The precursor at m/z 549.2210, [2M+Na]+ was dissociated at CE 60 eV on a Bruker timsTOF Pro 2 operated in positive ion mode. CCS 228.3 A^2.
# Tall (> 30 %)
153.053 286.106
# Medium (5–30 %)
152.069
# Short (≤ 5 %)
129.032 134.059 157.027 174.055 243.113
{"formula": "C14H17NO4", "rdbe": "7", "smiles": "C1COCC(C(=O)NC(C(=O)O)c2ccccc2)C1"}
